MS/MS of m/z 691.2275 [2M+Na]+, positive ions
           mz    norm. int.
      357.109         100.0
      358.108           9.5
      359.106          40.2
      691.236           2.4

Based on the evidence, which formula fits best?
C16H19ClN4O2
Instrument:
Bruker timsTOF Pro 2
CE:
20 eV
CCS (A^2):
287.3
